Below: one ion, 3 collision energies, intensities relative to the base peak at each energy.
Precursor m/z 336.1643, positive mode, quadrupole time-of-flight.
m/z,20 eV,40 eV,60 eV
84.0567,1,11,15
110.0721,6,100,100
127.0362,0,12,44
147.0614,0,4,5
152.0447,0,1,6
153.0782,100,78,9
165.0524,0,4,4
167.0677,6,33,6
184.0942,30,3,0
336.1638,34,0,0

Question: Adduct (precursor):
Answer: [M+H]+
Question: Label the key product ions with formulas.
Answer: 184.0942 C10H12F2N+, 167.0677 C10H9F2+, 153.0782 C6H9N4O+, 127.0362 C7H5F2+, 84.0567 C3H6N3+
Question: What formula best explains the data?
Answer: C16H19F2N5O
Question: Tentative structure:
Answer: CC(NC(=O)N1CC(Cc2ccc(F)c(F)c2)C1)c1nncn1C
